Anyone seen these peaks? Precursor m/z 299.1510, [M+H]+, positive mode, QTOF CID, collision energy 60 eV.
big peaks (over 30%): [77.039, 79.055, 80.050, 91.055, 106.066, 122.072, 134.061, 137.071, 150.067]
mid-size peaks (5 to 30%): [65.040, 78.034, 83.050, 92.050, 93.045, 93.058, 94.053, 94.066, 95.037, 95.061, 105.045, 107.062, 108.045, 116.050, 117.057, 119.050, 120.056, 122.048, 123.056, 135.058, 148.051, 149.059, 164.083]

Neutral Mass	298.1430
Candidate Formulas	C16H18N4O2 (+2.5 ppm), C11H24FN2O4P (-6.9 ppm), C11H16F2N8 (-9.6 ppm); 29 CHNOPSFCl formulas within 10 ppm
Formula	C16H18N4O2
Precursor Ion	C16H19N4O2+
Smiles	COc1cc2c(nn1)CCN(Cc1cccc(C(N)=O)c1)C2
